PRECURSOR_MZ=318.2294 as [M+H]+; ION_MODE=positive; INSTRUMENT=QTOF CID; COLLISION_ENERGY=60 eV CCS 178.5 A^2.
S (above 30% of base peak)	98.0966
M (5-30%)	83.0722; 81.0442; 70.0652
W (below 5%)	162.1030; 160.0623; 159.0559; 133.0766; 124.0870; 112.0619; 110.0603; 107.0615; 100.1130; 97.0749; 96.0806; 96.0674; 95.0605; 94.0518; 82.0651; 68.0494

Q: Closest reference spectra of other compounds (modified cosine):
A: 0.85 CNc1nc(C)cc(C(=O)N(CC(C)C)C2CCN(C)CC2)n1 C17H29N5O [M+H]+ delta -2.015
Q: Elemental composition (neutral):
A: C17H27N5O
Q: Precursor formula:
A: C17H28N5O+
Q: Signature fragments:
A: 70.0652 = pyrrolinium (proline/pyrrolidine immonium)
Q: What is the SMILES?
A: CCN(CC(=O)N1CCC(N(C)Cc2ncccn2)C1)C1CC1
